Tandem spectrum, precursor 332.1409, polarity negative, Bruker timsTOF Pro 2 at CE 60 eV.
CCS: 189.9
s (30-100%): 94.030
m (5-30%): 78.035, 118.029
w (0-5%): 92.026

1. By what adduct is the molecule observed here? [M-H]-
2. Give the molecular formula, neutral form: C20H19N3O2
3. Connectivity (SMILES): CCC(NC(=O)c1ccc(Oc2cccnc2)cc1)c1ccncc1
4. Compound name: 4-(pyridin-3-yloxy)-N-[1-(pyridin-4-yl)propyl]benzamide
